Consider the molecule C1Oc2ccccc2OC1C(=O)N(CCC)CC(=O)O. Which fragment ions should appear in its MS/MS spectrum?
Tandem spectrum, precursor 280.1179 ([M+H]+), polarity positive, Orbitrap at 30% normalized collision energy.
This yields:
mz,intensity,formula
72.080,33,C4H10N+
98.096,9,C6H12N+
107.049,8,C7H7O+
118.086,38,C5H12NO2+
128.070,3,C6H10NO2+
135.044,100,C8H7O2+
144.044,4,C9H6NO+
144.102,2,C7H14NO2+
